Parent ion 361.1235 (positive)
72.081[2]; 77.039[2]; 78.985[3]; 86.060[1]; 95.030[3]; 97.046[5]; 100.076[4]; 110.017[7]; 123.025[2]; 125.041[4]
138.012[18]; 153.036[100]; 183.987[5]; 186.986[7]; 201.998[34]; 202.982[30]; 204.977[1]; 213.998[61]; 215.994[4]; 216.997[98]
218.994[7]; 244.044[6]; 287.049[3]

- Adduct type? [M+H]+
- Formula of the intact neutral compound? C15H21FN2O5S
- Major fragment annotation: 216.997 C8H6FO4S+, 213.998 C8H5FNO3S+, 202.982 C7H4FO4S+, 201.998 C7H5FNO3S+, 186.986 C7H4FO3S+, 153.036 C8H6FO2+, 138.012 C7H3FO2+, 110.017 C6H3FO+
- 2D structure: CCN(CC(=O)NC(C)C)S(=O)(=O)c1cccc(F)c1C(=O)OC
- Can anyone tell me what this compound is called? methyl 2-[ethyl({[(propan-2-yl)carbamoyl]methyl})sulfamoyl]-6-fluorobenzoate
- Which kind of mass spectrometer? Bruker timsTOF Pro 2
- Collision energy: 40 eV
- CCS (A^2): 174.3
